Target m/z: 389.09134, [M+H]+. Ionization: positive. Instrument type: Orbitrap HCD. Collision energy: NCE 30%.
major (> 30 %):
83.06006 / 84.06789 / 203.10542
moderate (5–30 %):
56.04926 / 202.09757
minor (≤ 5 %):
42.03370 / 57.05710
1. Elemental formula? C17H16N4O5S
2. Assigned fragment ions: 202.09757 C11H12N3O+; 84.06789 C4H8N2+; 83.06006 C4H7N2+
3. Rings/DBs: 12
4. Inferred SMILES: Cc1c(NS(=O)(=O)c2ccccc2[N+](=O)[O-])c(=O)n(-c2ccccc2)n1C
